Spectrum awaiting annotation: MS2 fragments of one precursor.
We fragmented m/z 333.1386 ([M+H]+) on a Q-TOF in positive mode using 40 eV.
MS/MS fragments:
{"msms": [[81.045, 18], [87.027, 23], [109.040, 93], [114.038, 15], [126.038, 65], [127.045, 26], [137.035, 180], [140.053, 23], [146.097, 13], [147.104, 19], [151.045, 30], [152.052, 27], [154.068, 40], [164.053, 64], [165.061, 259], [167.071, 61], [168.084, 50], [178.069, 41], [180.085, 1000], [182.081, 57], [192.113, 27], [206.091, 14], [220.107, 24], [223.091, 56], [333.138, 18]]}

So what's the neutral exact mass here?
332.1307
Major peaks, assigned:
223.091 C11H15N2OS+; 180.085 C10H14NS+; 168.084 C9H14NS+; 165.061 C9H11NS+; 164.053 C9H10NS+; 137.035 C6H5N2O2+; 126.038 C6H8NS+; 109.040 C5H5N2O+
m/z 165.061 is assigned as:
C9H11NS+
Precursor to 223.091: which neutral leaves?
C5H6N2O
Give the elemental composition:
C16H20N4O2S
Functional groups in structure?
amide; methoxy; piperidine; thiazole
Which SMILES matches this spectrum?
COc1ccc(C(=O)N2CCCC(c3nc(C)c(C)s3)C2)nn1
